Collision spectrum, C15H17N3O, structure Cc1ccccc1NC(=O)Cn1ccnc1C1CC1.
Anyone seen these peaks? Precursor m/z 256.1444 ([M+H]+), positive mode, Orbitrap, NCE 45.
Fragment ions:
Big peaks [30-100%]:
109.076 [C6H9N2+]	120.080 [C8H10N+]
Mid-size peaks [5-30%]:
93.069 [C7H9+]	107.060 [C6H7N2+]	121.076 [C7H9N2+]	149.071 [C8H9N2O+]	256.144 [C15H18N3O+]
Small peaks [0-5%]:
81.044 [C4H5N2+]	91.054 [C7H7+]	105.069	106.065 [C7H8N+]	133.052 [C8H7NO+]
